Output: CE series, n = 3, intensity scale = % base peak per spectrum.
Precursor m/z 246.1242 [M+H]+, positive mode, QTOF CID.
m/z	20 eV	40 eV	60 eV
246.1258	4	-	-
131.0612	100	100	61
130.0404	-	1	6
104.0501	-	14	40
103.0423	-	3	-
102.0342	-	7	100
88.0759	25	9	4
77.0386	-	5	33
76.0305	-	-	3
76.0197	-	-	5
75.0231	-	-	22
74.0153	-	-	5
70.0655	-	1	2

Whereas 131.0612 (C8H7N2+) is the most intense fragment under gentle conditions, 102.0342 (C7H4N+) prevails under harsh ones.
1. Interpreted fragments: 131.0612 C8H7N2+; 104.0501 C7H6N+; 102.0342 C7H4N+; 88.0759 C4H10NO+; 77.0386 C6H5+; 75.0231 C6H3+
2. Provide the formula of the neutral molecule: C13H15N3O2
3. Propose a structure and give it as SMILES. N#Cc1cccc(NCC(=O)N2CCOCC2)c1
